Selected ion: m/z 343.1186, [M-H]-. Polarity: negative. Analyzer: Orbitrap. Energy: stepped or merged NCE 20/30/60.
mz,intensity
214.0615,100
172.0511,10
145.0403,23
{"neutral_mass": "344.1273", "candidate_formulas": "C20H21FO2S (+3.6 ppm), C13H29O4PS2 (+4.0 ppm), C20H16N4O2 (-4.2 ppm); 39 CHNOPSFCl formulas within 5 ppm", "formula": "C20H16N4O2", "class": "Benzodiazines", "groups": "lactam, benzene ring, indole, pyrimidine", "smiles": "O=C1NCc2nc3ccccc3c(=O)n2C1Cc1c[nH]c2ccccc12", "name": "Glyantrypine", "reported_from": "Aspergillus clavatus"}
